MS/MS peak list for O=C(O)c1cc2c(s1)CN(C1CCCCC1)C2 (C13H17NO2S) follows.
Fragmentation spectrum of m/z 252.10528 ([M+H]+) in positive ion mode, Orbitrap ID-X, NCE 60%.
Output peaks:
{44.97928, 4}
{55.05404, 100} C4H7+
{65.03837, 15} C5H5+
{67.05401, 10} C5H7+
{78.04615, 3} C6H6+
{80.04929, 3} C5H6N+
{83.08534, 13} C6H11+
{95.04893, 8}
{97.01049, 3} C5H5S+
{98.09630, 5} C6H12N+
{99.02615, 51} C5H7S+
{109.01073, 4} C6H5S+
{111.02621, 13} C6H7S+
{124.02161, 5} C6H6NS+
{125.00562, 12} C6H5OS+
{127.02118, 30} C6H7OS+
{137.00555, 6} C7H5OS+
{143.01643, 6} C6H7O2S+
{155.01616, 52} C7H7O2S+
